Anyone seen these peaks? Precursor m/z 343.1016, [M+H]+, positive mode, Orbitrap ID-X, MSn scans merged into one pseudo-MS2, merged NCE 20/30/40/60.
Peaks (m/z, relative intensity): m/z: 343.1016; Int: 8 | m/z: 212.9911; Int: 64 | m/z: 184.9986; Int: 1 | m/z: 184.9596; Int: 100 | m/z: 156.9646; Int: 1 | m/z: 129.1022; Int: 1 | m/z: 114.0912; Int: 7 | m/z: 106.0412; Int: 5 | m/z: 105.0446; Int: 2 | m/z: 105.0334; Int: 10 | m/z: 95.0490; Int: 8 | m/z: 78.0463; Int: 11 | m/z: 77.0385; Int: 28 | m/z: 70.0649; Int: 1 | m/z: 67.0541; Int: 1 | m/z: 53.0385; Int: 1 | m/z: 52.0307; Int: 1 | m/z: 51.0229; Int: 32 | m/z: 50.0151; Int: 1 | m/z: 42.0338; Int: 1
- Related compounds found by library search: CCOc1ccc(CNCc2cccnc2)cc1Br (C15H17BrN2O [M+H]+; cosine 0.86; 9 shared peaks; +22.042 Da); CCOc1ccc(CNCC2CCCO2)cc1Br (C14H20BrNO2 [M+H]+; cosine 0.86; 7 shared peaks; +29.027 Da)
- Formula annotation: C15H23BrN2O2
- Write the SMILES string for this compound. CCOc1ccc(CNCCN2CCOCC2)cc1Br
